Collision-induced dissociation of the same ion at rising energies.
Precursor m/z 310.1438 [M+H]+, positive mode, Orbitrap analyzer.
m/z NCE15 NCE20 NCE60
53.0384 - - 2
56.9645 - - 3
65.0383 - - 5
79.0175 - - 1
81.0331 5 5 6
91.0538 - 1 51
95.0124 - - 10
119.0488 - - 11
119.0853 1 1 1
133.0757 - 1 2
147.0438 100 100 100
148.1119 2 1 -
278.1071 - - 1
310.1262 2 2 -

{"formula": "C19H19NO3", "smiles": "c1ccccc1C(CC)C(=O)NCc1ccc(-c2ccoc2)o1"}
